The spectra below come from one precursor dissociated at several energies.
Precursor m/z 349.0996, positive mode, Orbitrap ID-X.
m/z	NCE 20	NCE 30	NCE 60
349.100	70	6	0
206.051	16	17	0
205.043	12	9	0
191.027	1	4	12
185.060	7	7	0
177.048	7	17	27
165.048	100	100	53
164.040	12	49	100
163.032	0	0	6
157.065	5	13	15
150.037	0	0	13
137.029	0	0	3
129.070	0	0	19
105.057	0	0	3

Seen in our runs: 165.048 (C8H9N2S+) tops the low-energy scan, 164.040 (C8H8N2S+) tops the high-energy scan.
Fragmented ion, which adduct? [M+H]+. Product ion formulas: 206.051 C10H10N2OS+; 205.043 C10H9N2OS+; 191.027 C9H7N2OS+; 177.048 C9H9N2S+; 165.048 C8H9N2S+; 164.040 C8H8N2S+; 157.065 C11H9O+; 150.037 C8H8NS+. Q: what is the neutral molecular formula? C20H16N2O2S. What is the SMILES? Cc1ccc2nc(NC(=O)COc3cccc4ccccc34)sc2c1.
